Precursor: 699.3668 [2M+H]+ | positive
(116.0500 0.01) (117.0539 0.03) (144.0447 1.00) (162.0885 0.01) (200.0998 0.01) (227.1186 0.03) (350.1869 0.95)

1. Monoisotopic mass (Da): 349.1790
2. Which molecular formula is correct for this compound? C21H23N3O2
3. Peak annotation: 350.1869 C21H24N3O2+, 144.0447 C9H6NO+
4. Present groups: amide; methoxy; aniline nitrogen; benzene ring; indole; piperidine
5. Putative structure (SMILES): COc1cccc(NC2CCN(C(=O)c3ccc4cc[nH]c4c3)CC2)c1
6. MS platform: Bruker timsTOF Pro 2
7. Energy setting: 40 eV
8. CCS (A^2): 269.2
